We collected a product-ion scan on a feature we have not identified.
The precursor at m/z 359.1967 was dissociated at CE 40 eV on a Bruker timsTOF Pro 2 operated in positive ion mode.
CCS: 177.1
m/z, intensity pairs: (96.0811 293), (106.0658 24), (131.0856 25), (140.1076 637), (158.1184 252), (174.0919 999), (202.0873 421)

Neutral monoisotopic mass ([M+H]+): 359.1967 - 1.0073 = 358.1894 Da
Only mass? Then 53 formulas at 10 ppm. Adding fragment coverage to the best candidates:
C20H26N2O4 +0.5 ppm, 99%
C13H26N8O2S -1.5 ppm, 83%
C10H24F2N8O4 +1.6 ppm, 98%
C14H27N6O3P +3.3 ppm, 83%
C20H26N2O4 accounts for the largest share of fragment intensity and is selected (+0.5 ppm, RDBE 9).
Major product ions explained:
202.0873 C12H12NO2+, loss of C8H15NO2
174.0919 C11H12NO+, loss of C9H15NO3
158.1184 C8H16NO2+, loss of C12H11NO2
140.1076 C8H14NO+, loss of C12H13NO3
96.0811 C6H10N+, loss of C14H17NO4
Likely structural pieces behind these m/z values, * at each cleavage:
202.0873 *C(=O)Cc1ccc(N2CCCC2=O)cc1
174.0919 *Cc1ccc(N2CCCC2=O)cc1
158.1184 *N1CCCC(CCC(=O)O)C1
96.0811 *CC1CCCN(*)C1
We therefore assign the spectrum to C1C(CCC(=O)O)CCCN1C(=O)Cc1ccc(N2CCCC2=O)cc1, a compound of formula C20H26N2O4.
